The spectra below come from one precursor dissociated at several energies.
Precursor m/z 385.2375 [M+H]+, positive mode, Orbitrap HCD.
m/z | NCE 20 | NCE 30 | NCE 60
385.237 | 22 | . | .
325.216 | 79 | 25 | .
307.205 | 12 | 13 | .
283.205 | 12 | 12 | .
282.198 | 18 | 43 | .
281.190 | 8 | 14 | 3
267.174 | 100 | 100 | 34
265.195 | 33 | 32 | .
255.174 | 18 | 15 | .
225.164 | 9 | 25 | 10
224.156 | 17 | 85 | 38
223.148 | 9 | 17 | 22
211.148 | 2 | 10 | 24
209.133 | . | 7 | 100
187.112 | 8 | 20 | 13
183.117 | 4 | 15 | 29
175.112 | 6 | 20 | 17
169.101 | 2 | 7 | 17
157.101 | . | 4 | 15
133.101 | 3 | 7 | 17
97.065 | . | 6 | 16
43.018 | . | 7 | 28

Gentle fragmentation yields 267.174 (C19H23O+) as the main ion, while stronger fragmentation makes 209.133 (C16H17+) the main ion.
What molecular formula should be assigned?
C24H32O4
Best-matching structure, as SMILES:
CC12CCC3C(C=C(C)C4=CC(=O)CCC43C)C1CCC2(OC(C)=O)C(C)=O
Any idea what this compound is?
Megestrol acetate
